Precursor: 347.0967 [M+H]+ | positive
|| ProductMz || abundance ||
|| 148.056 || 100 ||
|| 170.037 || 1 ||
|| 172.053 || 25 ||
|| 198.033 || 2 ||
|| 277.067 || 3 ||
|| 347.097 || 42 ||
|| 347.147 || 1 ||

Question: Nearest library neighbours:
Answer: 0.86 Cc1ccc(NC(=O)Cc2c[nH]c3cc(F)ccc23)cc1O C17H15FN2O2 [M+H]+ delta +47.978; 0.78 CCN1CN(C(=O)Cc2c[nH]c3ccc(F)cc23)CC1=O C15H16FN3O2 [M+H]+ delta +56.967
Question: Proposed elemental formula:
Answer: C18H16ClFN2O2
Question: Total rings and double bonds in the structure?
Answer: 11
Question: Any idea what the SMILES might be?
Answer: COc1ccc(N(C)C(=O)Cc2c[nH]c3cc(F)ccc23)cc1Cl
Question: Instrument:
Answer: Bruker timsTOF Pro 2
Question: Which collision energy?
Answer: 20 eV
Question: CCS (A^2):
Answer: 184.0
